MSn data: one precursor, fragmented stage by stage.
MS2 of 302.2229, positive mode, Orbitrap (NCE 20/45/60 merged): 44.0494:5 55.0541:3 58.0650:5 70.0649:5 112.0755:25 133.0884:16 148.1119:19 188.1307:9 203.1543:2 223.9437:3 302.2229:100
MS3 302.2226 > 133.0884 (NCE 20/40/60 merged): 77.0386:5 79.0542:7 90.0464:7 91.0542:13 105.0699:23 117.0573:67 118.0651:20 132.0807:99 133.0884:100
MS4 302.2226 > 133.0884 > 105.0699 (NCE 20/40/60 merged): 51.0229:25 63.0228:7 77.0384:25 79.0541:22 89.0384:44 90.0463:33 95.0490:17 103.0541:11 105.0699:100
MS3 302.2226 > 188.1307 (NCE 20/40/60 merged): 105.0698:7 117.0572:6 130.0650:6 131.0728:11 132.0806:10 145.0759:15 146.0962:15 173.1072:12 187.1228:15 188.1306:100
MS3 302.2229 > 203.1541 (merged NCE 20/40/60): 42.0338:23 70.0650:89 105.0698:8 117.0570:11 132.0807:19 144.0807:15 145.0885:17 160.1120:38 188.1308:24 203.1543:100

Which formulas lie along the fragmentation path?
C18H28N3O+ -(C9H17N2O)-> C9H11N+ -(CH2N)-> C8H9+
C18H28N3O+ -(C6H12NO)-> C12H16N2+
C18H28N3O+ -(C5H9NO)-> C13H19N2+
1. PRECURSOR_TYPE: [M+H]+
2. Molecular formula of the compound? C18H27N3O
3. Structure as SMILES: Cc1cccc(N2CCN(CC3CC(=O)N(C)C3)CC2)c1C
4. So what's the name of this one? 4-{[4-(2,3-dimethylphenyl)piperazin-1-yl]methyl}-1-methylpyrrolidin-2-one
